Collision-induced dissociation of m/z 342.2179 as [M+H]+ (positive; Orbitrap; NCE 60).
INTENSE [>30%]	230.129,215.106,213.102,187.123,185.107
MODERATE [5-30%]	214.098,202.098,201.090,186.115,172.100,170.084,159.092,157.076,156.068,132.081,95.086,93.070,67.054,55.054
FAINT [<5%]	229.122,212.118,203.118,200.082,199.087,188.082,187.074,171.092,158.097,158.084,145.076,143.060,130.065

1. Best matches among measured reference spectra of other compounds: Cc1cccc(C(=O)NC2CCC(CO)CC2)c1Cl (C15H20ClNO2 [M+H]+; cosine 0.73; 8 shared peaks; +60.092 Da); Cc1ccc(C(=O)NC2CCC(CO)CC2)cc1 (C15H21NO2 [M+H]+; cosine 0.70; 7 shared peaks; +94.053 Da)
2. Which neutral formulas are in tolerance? C20H27N3O2 (+0.9 ppm), C15H30F3N3S (-1.8 ppm), C10H25F2N9O2 (+2.0 ppm); 15 CHNOPSFCl formulas within 5 ppm
3. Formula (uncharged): C20H27N3O2
4. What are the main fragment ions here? 230.129 C13H16N3O+, 214.098 C12H12N3O+, 213.102 C13H13N2O+, 187.123 C12H15N2+, 185.107 C12H13N2+, 172.100 C11H12N2+, 95.086 C7H11+, 67.054 C5H7+
5. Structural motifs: amide; alcohol; benzene ring
6. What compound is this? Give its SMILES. CCc1nc2ccc(C(=O)NC3CCC(CO)CC3)cc2nc1CC
